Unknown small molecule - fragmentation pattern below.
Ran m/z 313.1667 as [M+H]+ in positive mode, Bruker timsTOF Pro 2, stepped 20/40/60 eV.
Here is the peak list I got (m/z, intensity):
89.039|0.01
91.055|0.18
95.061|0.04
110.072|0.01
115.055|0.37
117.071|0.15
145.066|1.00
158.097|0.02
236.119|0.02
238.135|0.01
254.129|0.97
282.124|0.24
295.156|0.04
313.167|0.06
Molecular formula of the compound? C17H20N4O2
What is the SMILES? N(C(=O)c1cccc(C2CC2)c1)C(Cc1c[nH]cn1)C(=O)NC
Molecule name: (2S)-2-[(3-cyclopropylphenyl)formamido]-3-(1H-imidazol-4-yl)-N-methylpropanamide
